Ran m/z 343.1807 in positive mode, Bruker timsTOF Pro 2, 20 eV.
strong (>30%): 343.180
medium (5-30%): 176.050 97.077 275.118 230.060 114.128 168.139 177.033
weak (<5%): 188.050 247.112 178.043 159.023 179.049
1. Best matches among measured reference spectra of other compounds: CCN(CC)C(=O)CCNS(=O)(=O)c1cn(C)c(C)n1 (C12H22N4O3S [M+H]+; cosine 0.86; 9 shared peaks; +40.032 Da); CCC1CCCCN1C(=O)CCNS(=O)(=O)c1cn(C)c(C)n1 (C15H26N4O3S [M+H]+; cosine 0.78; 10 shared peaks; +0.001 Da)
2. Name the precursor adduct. [M+H]+
3. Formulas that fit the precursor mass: C15H26N4O3S (+2.5 ppm), C21H27O2P (-4.2 ppm), C20H26N2OS (-9.2 ppm); 44 CHNOPSFCl formulas within 10 ppm
4. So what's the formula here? C15H26N4O3S
5. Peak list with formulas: 275.118 C10H19N4O3S+, 230.060 C8H12N3O3S+, 97.077 C5H9N2+
6. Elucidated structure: CCN(C(=O)CCNS(=O)(=O)c1cn(C)c(C)n1)C1CCCC1
